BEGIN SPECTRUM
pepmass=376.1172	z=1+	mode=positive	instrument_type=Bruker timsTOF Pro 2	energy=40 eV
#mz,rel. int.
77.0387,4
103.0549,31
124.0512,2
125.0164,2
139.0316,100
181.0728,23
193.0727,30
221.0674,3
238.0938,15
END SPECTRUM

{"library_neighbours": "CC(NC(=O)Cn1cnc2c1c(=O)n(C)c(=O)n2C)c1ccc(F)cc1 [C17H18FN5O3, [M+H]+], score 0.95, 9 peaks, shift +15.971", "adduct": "[M+H]+", "formula": "C17H18ClN5O3", "precursor_ion": "C17H19ClN5O3+", "rdbe": "11", "smiles": "CC(NC(=O)Cn1cnc2c1c(=O)n(C)c(=O)n2C)c1ccccc1Cl"}
